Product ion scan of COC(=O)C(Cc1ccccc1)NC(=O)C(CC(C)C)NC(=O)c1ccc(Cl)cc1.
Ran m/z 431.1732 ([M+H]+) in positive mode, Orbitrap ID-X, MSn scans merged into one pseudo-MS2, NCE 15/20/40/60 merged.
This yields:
S, > 30 %: 103.054 [C8H7+] / 120.081 [C8H10N+] / 138.994 [C7H4ClO+] / 180.102 [C10H14NO2+]. M, 5–30 %: 75.023 [C6H3+] / 77.038 [C6H5+] / 91.054 [C7H7+] / 93.070 [C7H9+] / 95.049 [C6H7O+] / 139.006 / 224.084 [C12H15ClNO+] / 252.078 [C13H15ClNO2+].
